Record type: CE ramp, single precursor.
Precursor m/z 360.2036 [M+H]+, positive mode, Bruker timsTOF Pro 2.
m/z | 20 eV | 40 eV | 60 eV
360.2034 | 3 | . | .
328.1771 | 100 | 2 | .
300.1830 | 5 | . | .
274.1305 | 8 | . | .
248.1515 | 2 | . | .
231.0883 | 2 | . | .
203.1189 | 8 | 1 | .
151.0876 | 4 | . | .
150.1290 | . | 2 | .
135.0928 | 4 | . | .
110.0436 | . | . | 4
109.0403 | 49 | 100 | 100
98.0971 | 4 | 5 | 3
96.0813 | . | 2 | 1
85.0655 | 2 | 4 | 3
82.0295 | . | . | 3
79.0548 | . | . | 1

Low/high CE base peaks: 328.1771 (C17H22N5O2+) / 109.0403 (C5H5N2O+).
What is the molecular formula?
C18H25N5O3
Which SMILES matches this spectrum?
C1CC1C(OC)C(=O)N1CCCCCC1c1noc(-c2cnn(C)c2)n1
Record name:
2-cyclopropyl-2-methoxy-1-{2-[5-(1-methyl-1H-pyrazol-4-yl)-1,2,4-oxadiazol-3-yl]azepan-1-yl}ethan-1-one
